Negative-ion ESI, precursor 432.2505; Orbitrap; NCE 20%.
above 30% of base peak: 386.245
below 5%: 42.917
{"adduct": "[M+HCOO]-", "formula": "C22H33N3O3", "neutral_losses": "CH2O2 (formic acid from the adduct) to 386.245", "smiles": "CC(C)C(=O)Nc1ccc(C(=O)NCCNC(=O)CCC2CCCCC2)cc1"}
